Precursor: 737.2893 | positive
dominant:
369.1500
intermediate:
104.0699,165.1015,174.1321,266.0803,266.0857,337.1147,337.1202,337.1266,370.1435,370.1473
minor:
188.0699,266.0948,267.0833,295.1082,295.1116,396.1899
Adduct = [2M+H]+
Neutral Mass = 368.1406
Formula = C17H24N2O5S
Precursor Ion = C34H49N4O10S2+
Smiles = COC(=O)CCNC(=O)Cc1ccc(S(=O)(=O)N2CCCCC2)cc1
Instrument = Bruker timsTOF Pro 2
Collision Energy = stepped 20/40/60 eV
Ccs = 273.9
